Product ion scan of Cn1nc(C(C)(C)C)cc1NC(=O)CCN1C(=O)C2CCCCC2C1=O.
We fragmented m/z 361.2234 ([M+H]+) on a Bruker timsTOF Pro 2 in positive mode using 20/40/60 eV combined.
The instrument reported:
81.0703 <4>[C6H9+] 95.0497 <3>[C6H7O+] 95.0863 <2>[C7H11+] 98.0720 <30>[C4H8N3+] 152.0826 <4>[C7H10N3O+] 154.0872 <9>[C8H12NO2+] 154.1347 <29>[C8H16N3+] 166.0870 <25>[C9H12NO2+] 180.1029 <3>[C10H14NO2+] 208.0972 <20>[C11H14NO3+] 208.1449 <8>[C11H18N3O+] 305.1606 <2>[C15H21N4O3+] 361.2242 <100>[C19H29N4O3+]
